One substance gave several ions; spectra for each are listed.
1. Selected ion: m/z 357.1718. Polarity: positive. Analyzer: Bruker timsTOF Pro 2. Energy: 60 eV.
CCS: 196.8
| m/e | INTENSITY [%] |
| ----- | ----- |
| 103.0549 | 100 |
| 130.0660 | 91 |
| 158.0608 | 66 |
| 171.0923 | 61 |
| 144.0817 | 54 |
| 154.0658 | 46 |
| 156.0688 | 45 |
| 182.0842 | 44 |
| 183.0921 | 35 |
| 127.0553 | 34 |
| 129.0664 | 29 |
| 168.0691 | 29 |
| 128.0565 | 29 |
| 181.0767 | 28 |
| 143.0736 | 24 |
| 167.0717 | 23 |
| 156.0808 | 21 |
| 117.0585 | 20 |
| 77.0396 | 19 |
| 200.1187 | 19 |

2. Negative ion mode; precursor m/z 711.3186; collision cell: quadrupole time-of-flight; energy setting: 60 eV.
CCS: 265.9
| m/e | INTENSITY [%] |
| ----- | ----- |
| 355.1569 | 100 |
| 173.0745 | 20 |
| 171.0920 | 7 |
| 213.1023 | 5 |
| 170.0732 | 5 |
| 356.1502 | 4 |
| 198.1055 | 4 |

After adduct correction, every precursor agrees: 356.1645 from 357.1718 as [M+H]+; 356.1629 from 711.3186 as [2M-H]-.
formula	C22H20N4O
fragments	from the [2M-H]- precursor, 355.1569 C22H19N4O-, 213.1023 C13H13N2O-, 198.1055 C12H12N3-, 171.0920 C11H11N2-, 170.0732 C10H8N3-
name	6-methyl-2-{1-phenyl-1H,4H,5H,6H,7H-pyrazolo[4,3-c]pyridine-5-carbonyl}-1H-indole
smiles	Cc1ccc2cc(C(=O)N3CCc4c(cnn4-c4ccccc4)C3)[nH]c2c1
